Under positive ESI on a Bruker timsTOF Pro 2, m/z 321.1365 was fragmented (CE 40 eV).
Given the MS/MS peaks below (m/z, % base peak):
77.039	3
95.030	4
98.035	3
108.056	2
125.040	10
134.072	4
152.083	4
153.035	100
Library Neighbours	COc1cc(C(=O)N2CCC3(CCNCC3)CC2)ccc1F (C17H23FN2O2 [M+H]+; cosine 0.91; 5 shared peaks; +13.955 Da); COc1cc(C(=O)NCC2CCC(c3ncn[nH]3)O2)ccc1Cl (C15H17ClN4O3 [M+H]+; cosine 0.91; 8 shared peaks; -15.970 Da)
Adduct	[M+H]+
Candidate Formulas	C15H17FN4O3 (+2.4 ppm), C15H20N4O2S (-4.6 ppm), C12H23F3O4S (+7.2 ppm); 50 CHNOPSFCl formulas within 10 ppm
Formula	C15H17FN4O3
Diagnostic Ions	77.039 = phenyl
Rdbe	9
Groups	amide; methoxy; benzene ring; aryl fluoride
Smiles	C(NC(=O)c1ccc(OC)c(F)c1)C1CCC(c2ncn[nH]2)O1
